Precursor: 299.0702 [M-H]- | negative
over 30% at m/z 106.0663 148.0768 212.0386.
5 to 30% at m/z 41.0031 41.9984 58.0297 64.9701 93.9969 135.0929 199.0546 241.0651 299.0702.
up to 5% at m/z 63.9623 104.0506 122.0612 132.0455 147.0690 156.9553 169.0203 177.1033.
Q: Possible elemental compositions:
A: C12H16N2O5S (-1.7 ppm), C9H14F2N2O7 (+1.9 ppm), C18H14F2S (-3.2 ppm), C12H13F5O3 (-3.4 ppm); 29 CHNOPSFCl formulas within 5 ppm
Q: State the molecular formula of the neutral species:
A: C12H16N2O5S
Q: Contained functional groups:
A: carboxylic acid, amide, sulfonamide, benzene ring
Q: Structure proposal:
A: C(C)(=O)Nc1ccc(C)c(S(=O)(=O)N(C)CC(=O)O)c1
Q: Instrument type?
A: Orbitrap ID-X, MSn scans merged into one pseudo-MS2
Q: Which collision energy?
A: merged NCE 20/30/40/60
